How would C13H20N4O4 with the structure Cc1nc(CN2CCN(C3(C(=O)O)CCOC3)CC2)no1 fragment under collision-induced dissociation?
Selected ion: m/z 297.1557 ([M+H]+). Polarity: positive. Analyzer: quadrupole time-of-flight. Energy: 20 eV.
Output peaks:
mz = 98.084 183.125 197.093 213.124 251.150 297.157
Int. = 0.232 0.027 0.031 1.000 0.133 0.517
ion = [C5H10N2+] [C8H15N4O+] [C9H13N2O3+] [C10H17N2O3+] [C12H19N4O2+] [C13H21N4O4+]
Ion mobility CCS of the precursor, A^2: 167.6
